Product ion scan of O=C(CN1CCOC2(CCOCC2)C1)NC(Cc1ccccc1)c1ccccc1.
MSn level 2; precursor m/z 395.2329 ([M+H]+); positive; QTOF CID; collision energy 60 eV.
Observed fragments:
{97.0654, 18} (C6H9O+),{103.0549, 71} (C8H7+),{165.0710, 74},{166.0786, 100},{170.1185, 24} (C9H16NO2+),{178.0784, 11} (C14H10+),{179.0861, 26} (C14H11+),{181.1021, 40} (C14H13+)
